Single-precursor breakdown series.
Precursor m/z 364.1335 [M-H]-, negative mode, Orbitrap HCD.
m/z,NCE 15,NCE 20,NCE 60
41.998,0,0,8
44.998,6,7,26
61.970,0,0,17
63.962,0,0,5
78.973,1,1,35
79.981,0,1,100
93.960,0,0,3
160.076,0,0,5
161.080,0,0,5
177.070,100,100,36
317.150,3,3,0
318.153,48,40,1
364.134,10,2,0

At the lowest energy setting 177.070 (C6H13N2O2S-) is the base peak; at the highest, 79.981 (H2NO2S-) is.
1. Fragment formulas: 177.070 C6H13N2O2S-; 79.981 H2NO2S-; 78.973 HNO2S-; 61.970 NOS-
2. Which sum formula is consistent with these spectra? C17H23N3O4S
3. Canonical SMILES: Cc1oc2ccccc2c1CNC(=O)N1CCC(CS(N)(=O)=O)CC1
